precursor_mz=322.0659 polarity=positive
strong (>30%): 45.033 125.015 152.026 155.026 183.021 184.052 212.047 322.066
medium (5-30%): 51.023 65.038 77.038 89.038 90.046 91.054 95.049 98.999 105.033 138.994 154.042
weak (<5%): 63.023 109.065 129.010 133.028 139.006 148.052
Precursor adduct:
[M+H]+
Suggest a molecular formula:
C16H16ClNO2S
Likely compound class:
Carboxylic acids and derivatives / Amino acids, peptides, and analogues
Top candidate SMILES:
COC(=O)C(c1ccccc1Cl)N1CCc2sccc2C1
Known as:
clopidogrel
Instrument:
Orbitrap ID-X, MSn scans merged into one pseudo-MS2
Collision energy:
NCE 15/20/30/40/60 merged
